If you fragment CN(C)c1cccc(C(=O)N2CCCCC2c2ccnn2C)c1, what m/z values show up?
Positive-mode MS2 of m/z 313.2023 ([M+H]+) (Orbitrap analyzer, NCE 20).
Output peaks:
+++, 30-100%: 148.0756 [C9H10NO+], 231.1494 [C14H19N2O+], 313.2025 [C18H25N4O+]
++, 5-30%: 149.1073 [C9H13N2+]
